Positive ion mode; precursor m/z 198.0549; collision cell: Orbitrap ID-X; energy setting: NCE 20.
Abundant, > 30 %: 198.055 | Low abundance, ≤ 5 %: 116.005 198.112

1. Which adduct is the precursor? [M+H-H2O]+
2. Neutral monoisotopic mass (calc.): 215.0582
3. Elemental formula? C12H9NO3
4. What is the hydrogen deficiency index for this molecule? 9
